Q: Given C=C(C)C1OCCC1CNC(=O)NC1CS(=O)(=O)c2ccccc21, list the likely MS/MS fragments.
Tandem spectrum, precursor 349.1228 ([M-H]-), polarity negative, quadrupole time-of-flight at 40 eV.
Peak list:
BEGIN PEAKS
165.0020 19;
155.0186 17;
144.0434 20;
125.0071 15;
118.0658 100;
102.0345 19;
77.0417 18;
77.0396 22
END PEAKS
